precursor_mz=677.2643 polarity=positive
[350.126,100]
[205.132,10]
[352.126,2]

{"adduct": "[2M+Na]+", "formula": "C13H21N5O3S", "name": "N-cyclopropyl-N-({1-[(1-methyl-1H-1,2,3-triazol-5-yl)sulfonyl]pyrrolidin-2-yl}methyl)acetamide", "smiles": "C1CC1N(CC1CCCN1S(=O)(=O)c1cnnn1C)C(C)=O", "instrument": "Bruker timsTOF Pro 2", "collision_energy": "20 eV", "ccs": "243.6"}
